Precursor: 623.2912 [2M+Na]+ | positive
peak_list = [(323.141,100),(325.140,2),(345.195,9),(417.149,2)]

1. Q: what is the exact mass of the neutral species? 300.1508
2. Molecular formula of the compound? C14H24N2O3S
3. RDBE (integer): 4
4. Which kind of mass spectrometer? Bruker timsTOF Pro 2
5. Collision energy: 40 eV
6. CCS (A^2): 240.1
